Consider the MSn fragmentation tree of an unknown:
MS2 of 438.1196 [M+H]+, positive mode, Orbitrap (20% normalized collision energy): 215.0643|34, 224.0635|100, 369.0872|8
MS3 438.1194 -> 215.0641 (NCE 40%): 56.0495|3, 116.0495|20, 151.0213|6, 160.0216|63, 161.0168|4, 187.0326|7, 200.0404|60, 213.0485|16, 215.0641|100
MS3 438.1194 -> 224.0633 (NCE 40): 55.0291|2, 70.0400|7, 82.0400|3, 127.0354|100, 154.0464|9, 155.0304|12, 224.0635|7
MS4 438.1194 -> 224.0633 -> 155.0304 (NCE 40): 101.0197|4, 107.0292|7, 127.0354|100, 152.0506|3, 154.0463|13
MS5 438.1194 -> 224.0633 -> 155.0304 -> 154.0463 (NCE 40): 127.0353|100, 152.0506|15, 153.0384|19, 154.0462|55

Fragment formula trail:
C22H18F2N5OS+ -(C10H7F2N3O)-> C12H11N2S+
C22H18F2N5OS+ -(C12H10N2S)-> C10H8F2N3O+ -(C2H3N3)-> C8H5F2O+
Determine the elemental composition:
C22H17F2N5OS
Library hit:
Ravuconazole
Propose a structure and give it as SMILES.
CC(c1nc(-c2ccc(C#N)cc2)cs1)C(O)(Cn1cncn1)c1ccc(F)cc1F
